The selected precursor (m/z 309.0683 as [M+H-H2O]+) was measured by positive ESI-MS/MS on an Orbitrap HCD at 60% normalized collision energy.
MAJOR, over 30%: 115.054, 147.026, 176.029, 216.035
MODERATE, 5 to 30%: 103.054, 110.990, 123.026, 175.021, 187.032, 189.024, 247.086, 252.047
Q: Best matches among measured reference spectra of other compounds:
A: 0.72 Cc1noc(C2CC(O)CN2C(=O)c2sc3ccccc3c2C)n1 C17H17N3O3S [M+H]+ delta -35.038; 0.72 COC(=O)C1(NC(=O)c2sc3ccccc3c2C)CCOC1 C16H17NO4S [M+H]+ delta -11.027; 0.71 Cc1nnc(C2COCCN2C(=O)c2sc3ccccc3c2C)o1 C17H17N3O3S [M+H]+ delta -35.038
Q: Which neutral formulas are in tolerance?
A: C7H18ClF2N4O4P (-2.0 ppm), C17H14N2O3S (-2.8 ppm), C8H13F2N6O4P (+3.7 ppm); 46 CHNOPSFCl formulas within 5 ppm
Q: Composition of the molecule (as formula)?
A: C17H14N2O3S
Q: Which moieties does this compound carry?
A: alcohol, benzene ring, furan, thiophene
Q: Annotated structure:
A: OC(CNc1nc2ccccc2o1)c1ccc(-c2ccco2)s1
